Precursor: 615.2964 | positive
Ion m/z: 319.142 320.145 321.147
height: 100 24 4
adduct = [2M+Na]+
neutral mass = 296.1525
formula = C18H20N2O2
fragments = 319.142 C18H20N2NaO2+
instrument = Bruker timsTOF Pro 2
collision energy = 20/40/60 eV combined
ccs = 254.9
